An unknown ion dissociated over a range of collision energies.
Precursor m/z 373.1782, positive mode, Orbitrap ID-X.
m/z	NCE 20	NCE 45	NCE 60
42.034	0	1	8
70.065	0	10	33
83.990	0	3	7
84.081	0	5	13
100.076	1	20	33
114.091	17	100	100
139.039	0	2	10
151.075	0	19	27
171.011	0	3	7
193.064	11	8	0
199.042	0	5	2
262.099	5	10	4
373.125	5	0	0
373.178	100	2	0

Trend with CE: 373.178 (C17H29N2O5S+) dominant early, 114.091 (C6H12NO+) dominant late.
Q: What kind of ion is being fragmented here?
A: [M+H]+
Q: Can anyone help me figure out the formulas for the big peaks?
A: 193.064 C6H13N2O3S+; 151.075 C9H11O2+; 114.091 C6H12NO+; 100.076 C5H10NO+; 84.081 C5H10N+; 70.065 C4H8N+
Q: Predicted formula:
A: C17H28N2O5S
Q: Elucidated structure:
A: CCOc1cc(C)c(OCC)cc1S(=O)(=O)NCCN1CCOCC1
